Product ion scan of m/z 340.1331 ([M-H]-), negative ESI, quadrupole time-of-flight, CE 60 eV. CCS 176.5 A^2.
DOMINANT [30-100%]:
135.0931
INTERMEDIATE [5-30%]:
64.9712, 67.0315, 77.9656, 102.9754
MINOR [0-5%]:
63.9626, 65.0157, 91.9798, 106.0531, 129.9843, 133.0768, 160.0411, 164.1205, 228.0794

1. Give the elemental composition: C15H23N3O4S
2. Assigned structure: O=C(O)CC1CCCN(S(=O)(=O)c2cnn(C3CCCC3)c2)C1
